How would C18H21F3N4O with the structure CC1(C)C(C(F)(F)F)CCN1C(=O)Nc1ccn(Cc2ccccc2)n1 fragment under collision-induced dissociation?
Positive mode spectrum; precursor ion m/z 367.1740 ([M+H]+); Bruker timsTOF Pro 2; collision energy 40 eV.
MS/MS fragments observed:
strong (>30%): 91.0544
medium (5-30%): 128.0877 148.0939 168.1001 200.0826
weak (<5%): 111.0607 131.0670 152.0689 174.1031
